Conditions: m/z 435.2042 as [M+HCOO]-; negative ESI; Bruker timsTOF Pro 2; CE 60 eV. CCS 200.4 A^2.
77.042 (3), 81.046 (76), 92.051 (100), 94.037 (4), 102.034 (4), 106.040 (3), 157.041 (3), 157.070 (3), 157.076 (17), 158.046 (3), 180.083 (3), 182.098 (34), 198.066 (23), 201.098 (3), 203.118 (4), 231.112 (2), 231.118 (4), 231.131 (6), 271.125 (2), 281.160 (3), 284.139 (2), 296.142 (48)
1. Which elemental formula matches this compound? C23H26N4O2
2. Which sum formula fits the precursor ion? C24H27N4O4-
3. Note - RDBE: 13
4. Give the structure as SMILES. CCC(C)NC(=O)c1cccc(CNC(=O)c2cnc(C)n2-c2ccccc2)c1
